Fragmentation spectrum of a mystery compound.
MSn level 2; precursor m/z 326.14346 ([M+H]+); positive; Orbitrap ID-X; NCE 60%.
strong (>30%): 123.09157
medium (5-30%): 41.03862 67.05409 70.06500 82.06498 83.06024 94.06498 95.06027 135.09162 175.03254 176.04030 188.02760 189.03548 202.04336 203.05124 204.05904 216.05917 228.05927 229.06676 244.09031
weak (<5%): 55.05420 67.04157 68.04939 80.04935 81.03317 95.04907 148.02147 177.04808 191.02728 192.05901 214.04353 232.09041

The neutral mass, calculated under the [M+H]+ assumption, is 326.14346 - 1.0073 = 325.1362 Da.
For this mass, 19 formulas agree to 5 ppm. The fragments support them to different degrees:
C11H18F3N5O3 0.0 ppm, 98%
C17H19N5S +0.2 ppm, 98%
C16H21ClFN3O +1.4 ppm, 88%
C14H20FN5OS -3.3 ppm, 97%
Parsimony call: C17H19N5S (+0.2 ppm, RDBE 11) beats C11H18F3N5O3, which covers the fragments equally but needs more heteroatom kinds.
Subformula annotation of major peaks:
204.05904 C10H10N3S+, loss of C7H10N2
202.04336 C10H8N3S+, loss of C7H12N2
123.09157 C7H11N2+, loss of C10H9N3S
95.06027 C5H7N2+, loss of C12H13N3S
94.06498 C6H8N+, loss of C11H12N4S
Matched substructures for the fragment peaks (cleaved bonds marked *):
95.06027 *Cn1ccnc1C
Formula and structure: C17H19N5S; Cc1nccn1CC1CN(c2ncnc3sc4c(c23)CCC4)C1
